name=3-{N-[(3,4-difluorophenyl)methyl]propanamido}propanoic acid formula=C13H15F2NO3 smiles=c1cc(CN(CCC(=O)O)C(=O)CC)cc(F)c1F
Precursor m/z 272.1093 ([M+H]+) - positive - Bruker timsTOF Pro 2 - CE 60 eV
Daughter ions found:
big peaks, 30-100%: [127.036 [C7H5F2+]]
mid-size peaks, 5-30%: [101.020	107.030]
small peaks, 0-5%: [77.039]
Collision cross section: 156.6
